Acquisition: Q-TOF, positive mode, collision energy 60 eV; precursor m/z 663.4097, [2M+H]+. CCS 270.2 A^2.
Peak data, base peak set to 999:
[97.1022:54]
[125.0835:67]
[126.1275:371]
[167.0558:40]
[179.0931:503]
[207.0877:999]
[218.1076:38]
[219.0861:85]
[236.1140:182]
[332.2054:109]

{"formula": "C17H25N5O2", "fragments": "236.1140 C10H14N5O2+; 207.0877 C9H11N4O2+; 179.0931 C8H11N4O+; 126.1275 C8H16N+; 125.0835 C5H9N4+", "smiles": "CC1CCC(N2CC(C(=O)Nc3nncn3C3CC3)CC2=O)CC1"}
